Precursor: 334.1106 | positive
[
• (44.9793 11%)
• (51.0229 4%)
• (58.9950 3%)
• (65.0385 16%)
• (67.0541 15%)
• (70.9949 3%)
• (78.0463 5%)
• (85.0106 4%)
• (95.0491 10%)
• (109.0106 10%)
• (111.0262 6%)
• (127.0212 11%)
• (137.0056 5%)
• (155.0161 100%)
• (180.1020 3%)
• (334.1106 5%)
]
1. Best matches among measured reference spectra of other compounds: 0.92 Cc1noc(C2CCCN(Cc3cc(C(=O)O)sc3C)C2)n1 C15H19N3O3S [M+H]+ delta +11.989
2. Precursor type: [M+H]+
3. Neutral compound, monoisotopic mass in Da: 333.1035
4. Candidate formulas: C17H19NO4S (-0.5 ppm), C18H12FN5O (+2.2 ppm), C10H19N7O2S2 (-2.5 ppm), C14H20FNO5S (-3.9 ppm), C7H21Cl2N9S (+4.7 ppm); 35 CHNOPSFCl formulas within 5 ppm
5. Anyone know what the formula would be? C17H19NO4S
6. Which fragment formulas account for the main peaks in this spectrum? 155.0161 C7H7O2S+, 67.0541 C5H7+, 65.0385 C5H5+
7. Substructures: carboxylic acid, tertiary amine, benzene ring, thiophene
8. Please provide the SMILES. Cc1sc(C(=O)O)cc1CN(C)CC1COc2ccccc2O1
9. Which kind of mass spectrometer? Orbitrap ID-X, MSn scans merged into one pseudo-MS2
10. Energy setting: stepped or merged NCE 20/30/40/60
